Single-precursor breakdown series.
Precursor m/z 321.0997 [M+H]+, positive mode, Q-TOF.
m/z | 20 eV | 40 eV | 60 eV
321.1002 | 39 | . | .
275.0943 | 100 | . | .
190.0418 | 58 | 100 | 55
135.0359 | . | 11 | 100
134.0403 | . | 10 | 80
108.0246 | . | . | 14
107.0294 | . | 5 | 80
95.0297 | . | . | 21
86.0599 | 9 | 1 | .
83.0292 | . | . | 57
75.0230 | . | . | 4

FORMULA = C14H13FN4O4
SMILES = O=C(O)C1CN(C(=O)c2cnn(-c3ccc(F)cc3)n2)CCO1
